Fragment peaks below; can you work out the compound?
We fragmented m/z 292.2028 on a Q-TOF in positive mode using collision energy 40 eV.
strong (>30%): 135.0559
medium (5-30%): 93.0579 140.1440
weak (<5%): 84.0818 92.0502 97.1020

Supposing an [M+H]+ ion, M works out to 292.2028 - 1.0073 = 291.1955 Da.
Formula: C16H25N3O2, +2.9 ppm, RDBE 6 (one of 9 candidates at 10 ppm).
Top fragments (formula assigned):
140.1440 C9H18N+, loss of C7H8N2O2
135.0559 C7H7N2O+, loss of C9H19NO
93.0579 C6H7N+, loss of C10H19N2O2
Product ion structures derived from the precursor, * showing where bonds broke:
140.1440 *C1CN(*)CCC1C(C)(C)C
135.0559 *C(=O)NCc1cccnc1
93.0579 *Cc1cccnc1
So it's CC(C)(C)C1CCN(C(=O)NCc2cccnc2)CC1O, which fits C16H25N3O2.
Without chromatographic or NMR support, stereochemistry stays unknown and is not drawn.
